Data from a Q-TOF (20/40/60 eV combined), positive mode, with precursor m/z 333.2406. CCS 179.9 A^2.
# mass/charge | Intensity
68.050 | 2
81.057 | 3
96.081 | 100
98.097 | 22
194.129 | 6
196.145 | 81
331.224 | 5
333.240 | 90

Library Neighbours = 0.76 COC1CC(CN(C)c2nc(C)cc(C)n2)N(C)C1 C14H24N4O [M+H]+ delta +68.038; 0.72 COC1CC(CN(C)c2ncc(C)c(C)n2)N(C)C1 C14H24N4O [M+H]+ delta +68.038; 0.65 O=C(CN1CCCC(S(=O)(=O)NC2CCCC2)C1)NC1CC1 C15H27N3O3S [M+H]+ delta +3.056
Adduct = [M+H]+
Formula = C17H28N6O
Rdbe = 7
Smiles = C1CCC(N2CCNCC2=O)CN1Cc1nnc2n1CCCCC2
